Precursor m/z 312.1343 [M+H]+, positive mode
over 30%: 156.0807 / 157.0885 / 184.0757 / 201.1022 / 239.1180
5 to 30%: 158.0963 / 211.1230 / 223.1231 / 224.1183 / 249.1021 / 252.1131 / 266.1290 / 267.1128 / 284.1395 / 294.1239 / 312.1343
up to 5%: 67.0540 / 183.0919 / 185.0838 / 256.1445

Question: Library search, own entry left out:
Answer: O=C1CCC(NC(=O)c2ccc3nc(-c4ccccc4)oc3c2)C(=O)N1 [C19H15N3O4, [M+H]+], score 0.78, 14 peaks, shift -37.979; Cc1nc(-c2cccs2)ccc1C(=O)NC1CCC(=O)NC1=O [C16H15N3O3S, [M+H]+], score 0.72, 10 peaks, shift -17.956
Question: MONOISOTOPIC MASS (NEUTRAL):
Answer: 311.1270
Question: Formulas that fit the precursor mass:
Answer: C17H17N3O3 (+0.1 ppm), C12H18ClN7O (+2.9 ppm), C12H20F3N3OS (-2.9 ppm); 17 CHNOPSFCl formulas within 5 ppm
Question: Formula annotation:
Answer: C17H17N3O3
Question: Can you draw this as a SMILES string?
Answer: c1c(C)ccc2nc(C)cc(C(=O)NC3CCC(=O)NC3=O)c12
Question: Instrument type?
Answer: Orbitrap ID-X
Question: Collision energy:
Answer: NCE 45
